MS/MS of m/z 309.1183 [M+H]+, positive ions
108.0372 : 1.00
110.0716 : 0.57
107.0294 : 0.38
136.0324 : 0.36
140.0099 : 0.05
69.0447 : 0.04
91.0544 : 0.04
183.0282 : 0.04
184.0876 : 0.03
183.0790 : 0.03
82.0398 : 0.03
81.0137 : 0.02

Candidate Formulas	C14H17FN4OS (+1.0 ppm), C10H20ClF3N2O3 (-1.4 ppm), C13H16N4O5 (-3.4 ppm), C19H14F2N2 (-4.8 ppm); 44 CHNOPSFCl formulas within 10 ppm
Formula	C14H17FN4OS
Precursor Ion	C14H18FN4OS+
Fragments	140.0099 C7H5FS+, 110.0716 C5H8N3+, 108.0372 C7H5F+, 107.0294 C7H4F+, 91.0544 C7H7+
Diagnostic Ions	91.0544 = benzyl/tropylium
Smiles	CSCc1cc(C(=O)NCCc2nncn2C)ccc1F
Instrument	Bruker timsTOF Pro 2
Collision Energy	60 eV
Ccs	177.3
